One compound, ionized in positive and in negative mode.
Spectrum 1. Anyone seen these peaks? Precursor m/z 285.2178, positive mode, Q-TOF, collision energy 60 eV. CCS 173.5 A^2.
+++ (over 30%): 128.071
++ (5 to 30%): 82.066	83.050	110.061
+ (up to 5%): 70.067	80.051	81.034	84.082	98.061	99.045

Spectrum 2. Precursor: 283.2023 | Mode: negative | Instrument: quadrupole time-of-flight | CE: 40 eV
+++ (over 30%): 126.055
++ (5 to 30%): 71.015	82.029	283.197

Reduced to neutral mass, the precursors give 284.2105 from 285.2178 as [M+H]+; 284.2096 from 283.2023 as [M-H]-.
Q: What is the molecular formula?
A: C15H28N2O3
Q: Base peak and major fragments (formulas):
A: from the [M-H]- precursor, 126.055 C6H8NO2-, 82.029 C4H4NO-, 71.015 C3H3O2-
Q: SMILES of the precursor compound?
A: C(=O)(CN1CCC(C(=O)O)C1)N(CC(C)C)CC(C)C
